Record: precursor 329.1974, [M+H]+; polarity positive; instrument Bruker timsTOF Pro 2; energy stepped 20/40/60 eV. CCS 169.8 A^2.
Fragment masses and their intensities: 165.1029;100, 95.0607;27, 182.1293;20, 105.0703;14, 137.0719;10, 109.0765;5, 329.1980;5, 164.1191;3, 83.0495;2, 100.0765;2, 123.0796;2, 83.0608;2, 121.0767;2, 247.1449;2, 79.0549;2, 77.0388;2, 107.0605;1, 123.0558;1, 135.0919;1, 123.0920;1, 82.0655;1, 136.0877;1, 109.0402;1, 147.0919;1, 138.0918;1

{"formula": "C18H24N4O2", "smiles": "Cc1ccccc1CNC(=O)NC1CCCOC1c1cnn(C)c1", "name": "1-[(2R,3S)-2-(1-methyl-1H-pyrazol-4-yl)oxan-3-yl]-3-[(2-methylphenyl)methyl]urea"}
